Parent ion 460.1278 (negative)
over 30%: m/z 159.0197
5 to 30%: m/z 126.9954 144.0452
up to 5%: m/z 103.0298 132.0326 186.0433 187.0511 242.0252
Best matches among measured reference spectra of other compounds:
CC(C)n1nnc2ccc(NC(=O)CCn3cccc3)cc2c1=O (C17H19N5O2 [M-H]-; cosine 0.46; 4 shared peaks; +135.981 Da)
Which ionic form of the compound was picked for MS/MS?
[M+HCOO]-
Candidate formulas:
C21H22ClN3O4 (-0.7 ppm), C14H27ClF4NO4P (-1.5 ppm), C11H22FN7O7S (+2.5 ppm), C13H20F3N5O7 (-4.5 ppm), C10H23ClF4N7O2P (+4.9 ppm); 84 CHNOPSFCl formulas within 5 ppm
What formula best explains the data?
C21H22ClN3O4
What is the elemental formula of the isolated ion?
C22H23ClN3O6-
Give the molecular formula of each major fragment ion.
159.0197 C8H3N2O2-, 144.0452 C9H6NO-, 126.9954 C6H4ClO-
Which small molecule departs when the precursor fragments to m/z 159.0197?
C14H20ClNO4
Q: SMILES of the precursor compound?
CC(Oc1ccccc1Cl)C(=O)Nc1ccc2onc(CN3CCOCC3)c2c1
MS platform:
Orbitrap ID-X
Which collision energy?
60% (normalized)
